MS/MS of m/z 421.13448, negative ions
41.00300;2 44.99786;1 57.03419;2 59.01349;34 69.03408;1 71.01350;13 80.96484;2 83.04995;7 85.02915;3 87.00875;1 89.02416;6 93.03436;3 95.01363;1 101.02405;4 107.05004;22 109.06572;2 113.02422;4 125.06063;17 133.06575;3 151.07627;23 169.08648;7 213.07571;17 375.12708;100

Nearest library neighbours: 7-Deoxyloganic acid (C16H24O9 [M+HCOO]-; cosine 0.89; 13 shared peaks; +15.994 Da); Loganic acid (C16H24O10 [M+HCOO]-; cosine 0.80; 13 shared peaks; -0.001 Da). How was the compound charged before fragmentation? [M+HCOO]-. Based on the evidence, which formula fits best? C16H24O10. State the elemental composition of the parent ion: C17H25O12-. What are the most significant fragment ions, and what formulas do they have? 213.07571 C10H13O5-, 169.08648 C9H13O3-, 151.07627 C9H11O2-, 125.06063 C7H9O2-, 107.05004 C7H7O-, 83.04995 C5H7O-, 71.01350 C3H3O2-, 59.01349 C2H3O2-. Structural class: Terpene glycosides. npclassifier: Terpenoids > Monoterpenoids. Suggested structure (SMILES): O(C1OC(CO)C(O)C(O)C1O)C1OC=C(C(=O)O)C2CCC(C)(O)C12. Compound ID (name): Mussaenosidic acid. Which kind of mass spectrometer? Orbitrap ID-X. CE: NCE 15/20/60 merged.
